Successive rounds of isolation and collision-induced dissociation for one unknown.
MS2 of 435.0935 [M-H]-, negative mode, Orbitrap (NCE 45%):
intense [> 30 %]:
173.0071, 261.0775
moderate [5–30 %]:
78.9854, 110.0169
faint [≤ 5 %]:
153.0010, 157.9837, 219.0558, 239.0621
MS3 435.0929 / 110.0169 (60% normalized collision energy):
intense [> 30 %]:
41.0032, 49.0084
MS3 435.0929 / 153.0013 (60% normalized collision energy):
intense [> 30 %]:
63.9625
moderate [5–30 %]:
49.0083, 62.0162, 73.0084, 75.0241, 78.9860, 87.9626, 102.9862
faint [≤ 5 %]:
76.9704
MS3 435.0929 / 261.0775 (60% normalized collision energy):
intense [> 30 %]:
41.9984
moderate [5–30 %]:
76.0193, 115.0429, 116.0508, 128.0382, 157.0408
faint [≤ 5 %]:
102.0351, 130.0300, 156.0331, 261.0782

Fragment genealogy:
C22H16FN4O3S-, minus C15H11FN4O gives C7H5O2S-
C22H16FN4O3S-, minus C7H7FO2S gives C15H9N4O-
Question: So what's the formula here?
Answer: C22H17FN4O3S
Question: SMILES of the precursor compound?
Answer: c1cc(NC(=O)c2cc(S(C)(=O)=O)ccc2F)ccc1-c1nc(-c2ccccc2)n[nH]1
